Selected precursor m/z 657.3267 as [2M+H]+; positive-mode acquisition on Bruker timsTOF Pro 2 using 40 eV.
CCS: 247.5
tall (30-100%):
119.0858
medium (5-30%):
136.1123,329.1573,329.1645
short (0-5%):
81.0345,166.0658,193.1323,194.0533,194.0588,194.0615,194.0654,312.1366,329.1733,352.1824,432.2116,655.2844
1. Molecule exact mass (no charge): 328.1587
2. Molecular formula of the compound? C19H21FN2O2
3. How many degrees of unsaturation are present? 10
4. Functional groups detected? amide; benzene ring; aryl fluoride
5. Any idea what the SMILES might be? CCc1ccc(CNC(=O)CNC(=O)Cc2cccc(F)c2)cc1
